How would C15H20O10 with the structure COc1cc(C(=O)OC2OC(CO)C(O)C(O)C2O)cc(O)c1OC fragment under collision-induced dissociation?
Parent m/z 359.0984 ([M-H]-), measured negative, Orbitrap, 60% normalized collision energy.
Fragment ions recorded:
strong (>30%): 166.999 182.022 [C8H6O5-]
medium (5-30%): 97.030 [C5H5O2-] 123.009 [C6H3O3-] 141.019 [C6H5O4-] 153.019 [C7H5O4-] 181.014 [C8H5O5-] 183.030 [C8H7O5-]
weak (<5%): 124.017 [C6H4O3-] 139.004 [C6H3O4-]
